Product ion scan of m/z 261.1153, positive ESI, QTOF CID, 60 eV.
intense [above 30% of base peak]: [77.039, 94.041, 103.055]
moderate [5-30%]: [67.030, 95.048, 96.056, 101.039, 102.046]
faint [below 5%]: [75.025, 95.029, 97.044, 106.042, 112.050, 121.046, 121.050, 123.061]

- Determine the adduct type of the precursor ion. [M+H]+
- Proposed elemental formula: C13H13FN4O
- What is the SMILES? Nc1nccnc1C(=O)NCCc1cccc(F)c1
